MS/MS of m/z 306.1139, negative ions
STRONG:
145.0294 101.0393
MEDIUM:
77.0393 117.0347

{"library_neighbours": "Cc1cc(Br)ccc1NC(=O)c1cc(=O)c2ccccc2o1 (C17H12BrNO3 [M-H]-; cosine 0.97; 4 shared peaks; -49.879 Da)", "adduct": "[M-H]-", "candidate_formulas": "C19H17NO3 (+1.1 ppm), C6H20Cl2FN9 (+2.9 ppm), C12H14FN7O2 (+6.1 ppm); 37 CHNOPSFCl formulas within 10 ppm", "formula": "C19H17NO3", "fragments": "145.0294 C9H5O2-, 117.0347 C8H5O-, 101.0393 C8H5-", "smiles": "CCc1cccc(C)c1NC(=O)c1cc(=O)c2ccccc2o1", "instrument": "Bruker timsTOF Pro 2", "collision_energy": "60 eV", "ccs": "176.1"}
